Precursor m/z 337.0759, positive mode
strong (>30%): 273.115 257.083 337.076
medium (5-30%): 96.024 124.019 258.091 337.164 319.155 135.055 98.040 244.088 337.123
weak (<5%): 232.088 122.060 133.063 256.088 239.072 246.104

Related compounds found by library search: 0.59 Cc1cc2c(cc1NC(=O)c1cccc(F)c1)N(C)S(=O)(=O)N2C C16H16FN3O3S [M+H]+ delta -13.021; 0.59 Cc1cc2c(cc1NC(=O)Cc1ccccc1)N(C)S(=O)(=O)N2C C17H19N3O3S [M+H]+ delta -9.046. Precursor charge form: [M+H]+. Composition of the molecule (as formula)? C14H13FN4O3S. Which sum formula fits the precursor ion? C14H14FN4O3S+. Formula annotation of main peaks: 273.115 C14H14FN4O+; 258.091 C13H11FN4O+; 257.083 C13H10FN4O+; 124.019 C6H3FNO+; 96.024 C5H3FN+. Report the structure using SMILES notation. C(=O)(Nc1ccc2c(c1)N(C)S(=O)(=O)N2C)c1cncc(F)c1. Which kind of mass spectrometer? Orbitrap ID-X, MSn scans merged into one pseudo-MS2. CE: stepped or merged NCE 15/20/40/60.
